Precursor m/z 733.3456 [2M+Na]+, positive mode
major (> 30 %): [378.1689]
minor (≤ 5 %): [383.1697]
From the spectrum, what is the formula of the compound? C21H25NO4
MS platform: Bruker timsTOF Pro 2
Energy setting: stepped 20/40/60 eV
Collision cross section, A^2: 260.3
